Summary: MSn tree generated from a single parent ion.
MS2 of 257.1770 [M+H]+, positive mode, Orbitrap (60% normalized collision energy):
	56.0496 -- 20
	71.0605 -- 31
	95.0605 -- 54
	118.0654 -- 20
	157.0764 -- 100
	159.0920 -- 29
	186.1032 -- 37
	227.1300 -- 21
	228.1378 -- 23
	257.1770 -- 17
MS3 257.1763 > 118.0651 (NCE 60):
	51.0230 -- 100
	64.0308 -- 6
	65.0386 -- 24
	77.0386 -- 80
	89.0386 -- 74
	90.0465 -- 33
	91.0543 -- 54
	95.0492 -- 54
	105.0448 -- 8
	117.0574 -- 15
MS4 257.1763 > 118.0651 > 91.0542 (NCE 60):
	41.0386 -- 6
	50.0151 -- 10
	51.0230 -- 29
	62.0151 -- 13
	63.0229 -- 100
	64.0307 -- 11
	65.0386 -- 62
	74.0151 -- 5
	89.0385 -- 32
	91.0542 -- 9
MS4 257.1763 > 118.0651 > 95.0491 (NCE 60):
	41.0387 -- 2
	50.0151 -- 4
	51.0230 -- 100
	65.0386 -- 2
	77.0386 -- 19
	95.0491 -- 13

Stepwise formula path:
C15H21N4+ -(C7H13N3)-> C8H8N+ -(CHN)-> C7H7+
1. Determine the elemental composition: C15H20N4
2. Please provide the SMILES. CCN(c1ccccc1)c1cc(=NC)n(C)c(C)n1
